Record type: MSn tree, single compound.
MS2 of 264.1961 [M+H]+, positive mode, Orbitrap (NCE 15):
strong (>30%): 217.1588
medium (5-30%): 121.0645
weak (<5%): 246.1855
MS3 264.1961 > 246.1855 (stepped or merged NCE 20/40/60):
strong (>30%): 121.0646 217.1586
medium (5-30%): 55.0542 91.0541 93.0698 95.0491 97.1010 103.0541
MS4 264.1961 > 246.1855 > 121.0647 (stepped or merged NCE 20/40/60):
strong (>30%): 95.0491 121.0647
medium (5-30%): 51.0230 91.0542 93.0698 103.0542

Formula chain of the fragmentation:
C16H26NO2+ -(H2O)-> C16H24NO+ -(C8H15N)-> C8H9O+
Formula	C16H25NO2
Class	Phenol ethers
Name	Emixustat
Smiles	NCCC(O)c1cccc(OCC2CCCCC2)c1
